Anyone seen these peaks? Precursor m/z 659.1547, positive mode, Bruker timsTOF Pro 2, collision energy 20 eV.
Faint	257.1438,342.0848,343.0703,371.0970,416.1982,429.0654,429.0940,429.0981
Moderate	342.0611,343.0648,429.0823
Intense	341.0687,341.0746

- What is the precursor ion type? [2M+Na]+
- What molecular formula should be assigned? C16H15FN2O2S
